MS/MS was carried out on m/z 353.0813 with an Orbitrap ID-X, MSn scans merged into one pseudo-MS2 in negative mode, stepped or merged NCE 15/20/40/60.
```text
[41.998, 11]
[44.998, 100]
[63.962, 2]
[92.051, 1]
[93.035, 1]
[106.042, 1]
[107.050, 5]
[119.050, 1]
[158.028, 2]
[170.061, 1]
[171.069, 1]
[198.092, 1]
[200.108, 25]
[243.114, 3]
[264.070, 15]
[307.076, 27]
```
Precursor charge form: [M+HCOO]-
Predicted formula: C14H16N2O4S
Identify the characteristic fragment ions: 41.998 = cyanate
Give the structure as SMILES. CN1C(=O)NC2c3ccccc3OC13CCCS(=O)(=O)C23
